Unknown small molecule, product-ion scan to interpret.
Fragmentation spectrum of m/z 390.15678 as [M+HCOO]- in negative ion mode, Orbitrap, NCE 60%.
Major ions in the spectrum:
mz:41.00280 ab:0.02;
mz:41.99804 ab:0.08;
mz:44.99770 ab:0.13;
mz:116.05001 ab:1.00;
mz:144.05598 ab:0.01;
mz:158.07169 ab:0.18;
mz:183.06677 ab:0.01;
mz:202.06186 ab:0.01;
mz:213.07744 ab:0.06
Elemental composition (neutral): C20H19N5O
Give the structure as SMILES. Cn1nccc1-c1ccc(CNC(=O)Cn2ccc3ccccc32)cn1
